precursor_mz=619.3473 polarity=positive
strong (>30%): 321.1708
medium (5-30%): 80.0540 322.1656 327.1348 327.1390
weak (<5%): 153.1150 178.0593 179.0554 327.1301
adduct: [2M+Na]+
formula: C17H22N4O
groups: amide; benzene ring
smiles: Cc1cccc(CCC(=O)NC2CCCn3nc(C)nc32)c1
name: N-{2-methyl-5H,6H,7H,8H-[1,2,4]triazolo[1,5-a]pyridin-8-yl}-3-(3-methylphenyl)propanamide
instrument: Bruker timsTOF Pro 2
collision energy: 60 eV
ccs: 245.4
